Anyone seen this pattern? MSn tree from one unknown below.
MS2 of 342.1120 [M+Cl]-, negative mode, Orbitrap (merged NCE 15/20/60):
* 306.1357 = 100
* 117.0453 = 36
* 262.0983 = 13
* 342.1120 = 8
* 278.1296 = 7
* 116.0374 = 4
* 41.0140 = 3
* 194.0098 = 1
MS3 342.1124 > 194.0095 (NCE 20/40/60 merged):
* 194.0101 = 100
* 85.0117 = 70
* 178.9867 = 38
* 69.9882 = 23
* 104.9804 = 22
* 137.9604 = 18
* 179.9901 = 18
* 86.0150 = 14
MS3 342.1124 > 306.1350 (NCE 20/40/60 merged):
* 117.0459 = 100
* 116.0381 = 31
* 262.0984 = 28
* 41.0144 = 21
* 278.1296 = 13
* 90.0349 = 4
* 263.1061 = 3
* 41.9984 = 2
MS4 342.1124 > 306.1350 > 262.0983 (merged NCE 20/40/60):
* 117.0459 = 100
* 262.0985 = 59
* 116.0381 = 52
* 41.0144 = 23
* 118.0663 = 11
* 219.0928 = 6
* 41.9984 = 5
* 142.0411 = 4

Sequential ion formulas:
C17H17ClN5O- -(ClH)-> C17H16N5O- -(CH4N2)-> C16H12N3O-
What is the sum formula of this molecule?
C17H17N5O
Compound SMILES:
CC(C)c1ccc(NC(=O)c2cccc(-n3cnnn3)c2)cc1
